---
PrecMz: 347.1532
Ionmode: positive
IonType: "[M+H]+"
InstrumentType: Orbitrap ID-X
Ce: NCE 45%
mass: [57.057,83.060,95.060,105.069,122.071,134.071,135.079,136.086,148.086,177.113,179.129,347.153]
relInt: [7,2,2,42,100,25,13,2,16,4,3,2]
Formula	C17H22N4O2S
Smiles	Cc1ccc(N2CC(N(C)S(=O)(=O)CCc3ccccc3)C2)nn1
